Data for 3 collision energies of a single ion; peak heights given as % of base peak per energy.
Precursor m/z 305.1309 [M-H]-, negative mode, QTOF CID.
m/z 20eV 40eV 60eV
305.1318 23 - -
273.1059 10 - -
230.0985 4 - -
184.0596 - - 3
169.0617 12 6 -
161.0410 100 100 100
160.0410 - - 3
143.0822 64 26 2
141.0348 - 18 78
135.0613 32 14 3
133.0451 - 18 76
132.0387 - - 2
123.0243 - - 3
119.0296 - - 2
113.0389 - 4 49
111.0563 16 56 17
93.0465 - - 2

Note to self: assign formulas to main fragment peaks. 169.0617 C7H9N2O3-; 161.0410 C10H6FO-; 143.0822 C6H11N2O2-; 141.0348 C10H5O-; 135.0613 C9H8F-; 133.0451 C9H6F-; 113.0389 C9H5-; 111.0563 C5H7N2O-. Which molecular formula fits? C16H19FN2O3. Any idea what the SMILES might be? COC1CC(C(N)=O)N(C(=O)CC=Cc2ccc(F)cc2)C1.
